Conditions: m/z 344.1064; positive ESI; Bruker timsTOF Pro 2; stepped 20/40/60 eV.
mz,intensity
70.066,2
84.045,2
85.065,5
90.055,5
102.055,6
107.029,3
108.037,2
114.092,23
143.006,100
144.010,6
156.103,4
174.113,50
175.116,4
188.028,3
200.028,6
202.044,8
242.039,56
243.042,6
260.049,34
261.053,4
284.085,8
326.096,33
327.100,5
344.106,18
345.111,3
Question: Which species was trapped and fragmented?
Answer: [M+H]+
Question: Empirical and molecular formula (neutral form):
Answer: C16H19ClFNO4
Question: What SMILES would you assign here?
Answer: C(=O)(O)CCN(C(=O)Cc1c(F)cccc1Cl)C1CCOCC1
